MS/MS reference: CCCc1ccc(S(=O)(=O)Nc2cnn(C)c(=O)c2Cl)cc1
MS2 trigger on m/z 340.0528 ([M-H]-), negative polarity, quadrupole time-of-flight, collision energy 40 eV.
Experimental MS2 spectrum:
s (above 30% of base peak): m/z 158.012 [C5H5ClN3O-] / 198.059 [C9H12NO2S-] / 311.014 [C12H10ClN3O3S-] / 340.053 [C14H15ClN3O3S-]
m (5-30%): m/z 120.020 [C5H2N3O-] / 130.042 / 154.053 / 157.005 / 168.045 / 211.075 / 275.037 [C12H9N3O3S-]
w (below 5%): m/z 72.972 / 183.093 / 212.082 / 276.090 / 304.077 [C14H14N3O3S-]
Ion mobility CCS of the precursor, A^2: 180.1
